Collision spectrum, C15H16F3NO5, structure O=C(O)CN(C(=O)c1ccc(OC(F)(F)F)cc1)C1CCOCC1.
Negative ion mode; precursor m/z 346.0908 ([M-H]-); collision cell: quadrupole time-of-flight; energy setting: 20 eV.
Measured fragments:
strong (>30%): 84.9917 [CF3O-] 218.0437 [C9H7F3NO2-] 346.0914 [C15H15F3NO5-]
medium (5-30%): 161.0219 [C7H4F3O-] 254.0805 [C13H11F3NO-] 302.1011 [C14H15F3NO3-]
weak (<5%): 216.1034 [C13H14NO2-] 217.0353
CCS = 179.1
